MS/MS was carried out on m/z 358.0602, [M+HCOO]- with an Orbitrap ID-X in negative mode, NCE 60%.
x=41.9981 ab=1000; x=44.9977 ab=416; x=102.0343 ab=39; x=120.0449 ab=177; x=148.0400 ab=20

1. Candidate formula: C16H12ClN3O2
2. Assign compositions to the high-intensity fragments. 120.0449 C7H6NO-; 102.0343 C7H4N-; 41.9981 CNO-
3. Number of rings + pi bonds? 12
4. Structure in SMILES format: O=C(NCc1nc(-c2ccc(Cl)cc2)no1)c1ccccc1
5. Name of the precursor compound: N-{[3-(4-chlorophenyl)-1,2,4-oxadiazol-5-yl]methyl}benzamide
